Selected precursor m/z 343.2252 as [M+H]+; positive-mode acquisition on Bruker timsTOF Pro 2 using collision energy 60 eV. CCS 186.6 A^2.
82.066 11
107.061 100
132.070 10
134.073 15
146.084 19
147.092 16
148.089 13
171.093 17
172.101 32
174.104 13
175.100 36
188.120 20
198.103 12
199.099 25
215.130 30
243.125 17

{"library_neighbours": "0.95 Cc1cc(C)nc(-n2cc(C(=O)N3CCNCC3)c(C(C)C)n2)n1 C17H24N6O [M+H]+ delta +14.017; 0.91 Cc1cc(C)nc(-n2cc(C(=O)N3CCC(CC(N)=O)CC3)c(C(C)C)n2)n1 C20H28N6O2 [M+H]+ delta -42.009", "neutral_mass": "342.2168", "formula": "C18H26N6O", "precursor_ion": "C18H27N6O+", "groups": "amide; secondary amine; pyrazole; pyrimidine", "smiles": "Cc1cc(C)nc(-n2cc(C(=O)N3CCCNCC3)c(C(C)C)n2)n1", "name": "1-[1-(4,6-dimethylpyrimidin-2-yl)-3-(propan-2-yl)-1H-pyrazole-4-carbonyl]-1,4-diazepane"}
